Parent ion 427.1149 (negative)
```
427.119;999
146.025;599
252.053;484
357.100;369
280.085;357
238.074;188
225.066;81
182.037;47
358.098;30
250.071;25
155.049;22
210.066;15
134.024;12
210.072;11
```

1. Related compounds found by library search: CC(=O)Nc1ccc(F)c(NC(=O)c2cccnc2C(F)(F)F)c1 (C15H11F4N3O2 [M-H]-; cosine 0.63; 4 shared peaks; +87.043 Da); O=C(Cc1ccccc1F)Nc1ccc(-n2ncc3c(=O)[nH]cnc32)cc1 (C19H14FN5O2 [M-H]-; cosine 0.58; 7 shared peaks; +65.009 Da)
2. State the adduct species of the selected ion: [M-H]-
3. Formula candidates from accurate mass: C22H16N6O4 (-2.6 ppm), C13H27ClF2N2O7S (+6.1 ppm), C18H30ClFO4S2 (-8.5 ppm); 252 CHNOPSFCl formulas within 10 ppm
4. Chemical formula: C22H16N6O4
5. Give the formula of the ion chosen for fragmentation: C22H15N6O4-
6. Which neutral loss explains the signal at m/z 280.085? C8H5NO2
7. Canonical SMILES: O=C(CCN1C(=O)c2ccccc2C1=O)Nc1ccc(-n2ncc3c(=O)[nH]cnc32)cc1
8. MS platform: Bruker timsTOF Pro 2
9. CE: 40 eV
10. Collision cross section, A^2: 189.0
